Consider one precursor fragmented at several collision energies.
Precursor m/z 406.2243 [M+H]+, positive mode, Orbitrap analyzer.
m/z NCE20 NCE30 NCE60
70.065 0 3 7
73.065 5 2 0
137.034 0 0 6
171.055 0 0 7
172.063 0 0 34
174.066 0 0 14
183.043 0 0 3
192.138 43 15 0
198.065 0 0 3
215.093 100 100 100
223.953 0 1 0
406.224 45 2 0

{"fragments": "215.093 C11H11N4O+, 192.138 C12H18NO+, 174.066 C9H8N3O+", "formula": "C23H27N5O2", "smiles": "n1cc(NC(=O)N2CCCC2Cc2cccc(OC)c2)ccc1-n1nc(C)cc1C"}
